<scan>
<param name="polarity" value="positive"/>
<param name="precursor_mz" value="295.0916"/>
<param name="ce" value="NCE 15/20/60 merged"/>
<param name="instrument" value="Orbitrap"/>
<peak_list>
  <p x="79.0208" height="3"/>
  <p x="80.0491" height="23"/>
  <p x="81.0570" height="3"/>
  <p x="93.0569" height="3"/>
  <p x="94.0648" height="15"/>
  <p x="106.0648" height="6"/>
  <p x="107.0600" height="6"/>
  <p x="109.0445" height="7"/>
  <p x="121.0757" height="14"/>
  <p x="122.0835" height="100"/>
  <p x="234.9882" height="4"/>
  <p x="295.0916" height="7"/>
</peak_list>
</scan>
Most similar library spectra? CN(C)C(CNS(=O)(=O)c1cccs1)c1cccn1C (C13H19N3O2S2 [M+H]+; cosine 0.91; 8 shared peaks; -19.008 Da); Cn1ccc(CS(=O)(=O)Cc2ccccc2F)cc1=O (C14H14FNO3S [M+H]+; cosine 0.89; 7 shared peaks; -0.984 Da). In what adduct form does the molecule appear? [M+H-H2O]+. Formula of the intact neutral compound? C14H17FN2O3S. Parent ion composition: C14H16FN2O2S+. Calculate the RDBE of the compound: 7. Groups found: alcohol, sulfonamide, benzene ring, aryl fluoride. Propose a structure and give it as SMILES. Cc1cc(F)ccc1S(=O)(=O)NCC(O)c1cccn1C.
